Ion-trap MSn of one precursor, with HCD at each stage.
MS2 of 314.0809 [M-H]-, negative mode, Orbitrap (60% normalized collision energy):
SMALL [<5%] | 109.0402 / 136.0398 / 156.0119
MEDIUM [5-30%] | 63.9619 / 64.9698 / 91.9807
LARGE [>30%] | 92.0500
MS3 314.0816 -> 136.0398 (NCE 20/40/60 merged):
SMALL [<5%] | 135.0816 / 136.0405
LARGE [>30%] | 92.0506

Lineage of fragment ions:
C12H16N3O5S- -(C5H10N2O3S)-> C7H6NO2-
Based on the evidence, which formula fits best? C12H17N3O5S
Deduced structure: O=C(O)c1cccc(CCNS(=O)(=O)N2CCOCC2)n1
